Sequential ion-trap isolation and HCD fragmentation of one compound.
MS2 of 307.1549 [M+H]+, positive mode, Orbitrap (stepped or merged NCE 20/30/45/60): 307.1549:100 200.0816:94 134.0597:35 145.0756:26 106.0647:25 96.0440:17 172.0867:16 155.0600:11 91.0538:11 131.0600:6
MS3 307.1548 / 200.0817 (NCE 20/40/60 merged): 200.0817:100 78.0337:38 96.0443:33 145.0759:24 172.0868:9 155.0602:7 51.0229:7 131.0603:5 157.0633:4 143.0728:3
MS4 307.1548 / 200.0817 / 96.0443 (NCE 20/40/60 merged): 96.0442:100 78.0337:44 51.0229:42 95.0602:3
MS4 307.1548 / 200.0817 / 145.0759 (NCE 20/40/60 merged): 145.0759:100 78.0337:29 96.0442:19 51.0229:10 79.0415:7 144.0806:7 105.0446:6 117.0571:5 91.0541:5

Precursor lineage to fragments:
C18H19N4O+, minus C7H9N gives C11H10N3O+, minus C2HNO gives C9H9N2+
Q: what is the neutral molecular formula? C18H18N4O
What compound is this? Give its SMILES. CCc1c(C(=O)N(C)c2ccccc2)cnn1-c1ccccn1
